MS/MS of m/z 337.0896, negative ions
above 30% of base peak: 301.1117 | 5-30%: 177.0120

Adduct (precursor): [M+Cl]-
Neutral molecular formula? C15H18N4OS
Fragment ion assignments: 301.1117 C15H17N4OS-; 177.0120 C8H5N2OS-
Canonical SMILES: CCOc1cccc2sc(NCCCn3ccnc3)nc12
Which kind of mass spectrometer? Orbitrap ID-X
Collision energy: merged NCE 15/20/60
